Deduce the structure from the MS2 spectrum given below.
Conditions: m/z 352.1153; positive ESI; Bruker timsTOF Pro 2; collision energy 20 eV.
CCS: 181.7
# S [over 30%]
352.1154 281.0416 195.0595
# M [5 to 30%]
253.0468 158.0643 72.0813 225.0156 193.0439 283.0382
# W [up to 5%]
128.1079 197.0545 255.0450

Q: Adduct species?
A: [M+H]+
Q: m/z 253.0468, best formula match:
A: C11H13N2OS2+
Q: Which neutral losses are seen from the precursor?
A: C4H9N (pyrrolidine) to 281.0416
Q: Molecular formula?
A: C16H21N3O2S2
Q: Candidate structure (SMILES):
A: Cc1sc2nc(CSC(C)C(=O)N3CCCC3)[nH]c(=O)c2c1C
